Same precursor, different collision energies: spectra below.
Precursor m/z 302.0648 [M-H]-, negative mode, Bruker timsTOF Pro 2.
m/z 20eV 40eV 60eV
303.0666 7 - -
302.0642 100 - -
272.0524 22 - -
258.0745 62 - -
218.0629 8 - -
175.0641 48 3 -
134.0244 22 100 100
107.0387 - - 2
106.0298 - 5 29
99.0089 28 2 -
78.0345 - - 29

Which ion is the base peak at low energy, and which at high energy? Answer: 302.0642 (C13H11F3NO4-) and 134.0244 (C7H4NO2-), respectively.
Q: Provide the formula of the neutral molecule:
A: C13H12F3NO4
Q: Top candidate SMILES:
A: O=C(O)C1CC(=O)N(c2ccc(OCC(F)(F)F)cc2)C1
Q: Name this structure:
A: 5-oxo-1-[4-(2,2,2-trifluoroethoxy)phenyl]pyrrolidine-3-carboxylic acid
